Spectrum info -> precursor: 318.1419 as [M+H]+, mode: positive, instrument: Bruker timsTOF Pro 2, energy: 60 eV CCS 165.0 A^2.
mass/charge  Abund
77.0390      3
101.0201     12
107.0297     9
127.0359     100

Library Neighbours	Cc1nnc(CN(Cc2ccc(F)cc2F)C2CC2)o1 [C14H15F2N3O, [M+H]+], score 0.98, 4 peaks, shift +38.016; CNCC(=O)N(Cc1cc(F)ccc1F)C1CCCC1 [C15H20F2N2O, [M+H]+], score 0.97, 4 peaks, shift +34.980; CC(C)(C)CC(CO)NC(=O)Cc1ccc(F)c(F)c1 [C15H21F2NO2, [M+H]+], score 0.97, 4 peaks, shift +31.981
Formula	C17H17F2N3O
Fragments	127.0359 C7H5F2+
Rdbe	10
Smiles	O=C(c1cnccn1)N(Cc1c(F)cccc1F)C1CCCC1
Name	N-cyclopentyl-N-[(2,6-difluorophenyl)methyl]pyrazine-2-carboxamide
